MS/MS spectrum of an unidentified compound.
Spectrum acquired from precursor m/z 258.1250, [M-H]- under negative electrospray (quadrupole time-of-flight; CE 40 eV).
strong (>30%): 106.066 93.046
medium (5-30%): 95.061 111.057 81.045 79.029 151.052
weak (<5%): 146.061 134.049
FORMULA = C14H17N3O2
SMILES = C(CO)c1cnn(CC(=O)Nc2cccc(C)c2)c1
